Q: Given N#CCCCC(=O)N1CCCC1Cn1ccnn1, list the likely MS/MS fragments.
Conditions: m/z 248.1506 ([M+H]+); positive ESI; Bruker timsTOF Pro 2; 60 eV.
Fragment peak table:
Mass:
84.081, 82.066, 68.050, 67.055, 96.044
int:
100, 17, 6, 4, 3
